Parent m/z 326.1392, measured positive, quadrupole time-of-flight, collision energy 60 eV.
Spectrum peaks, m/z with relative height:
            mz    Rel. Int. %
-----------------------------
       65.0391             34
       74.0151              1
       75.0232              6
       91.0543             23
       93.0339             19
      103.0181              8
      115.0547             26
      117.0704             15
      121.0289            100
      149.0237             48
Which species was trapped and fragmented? [M+H]+
Neutral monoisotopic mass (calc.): 325.1314
Suggest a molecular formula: C19H19NO4
Ion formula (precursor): C19H20NO4+
Assign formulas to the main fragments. 149.0237 C8H5O3+; 121.0289 C7H5O2+; 65.0391 C5H5+
Fingerprint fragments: 91.0543 = benzyl/tropylium
Functional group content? carboxylic acid, amide, benzene ring, morpholine
Deduced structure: O=C(O)c1cccc(C(=O)N2CCOC(Cc3ccccc3)C2)c1
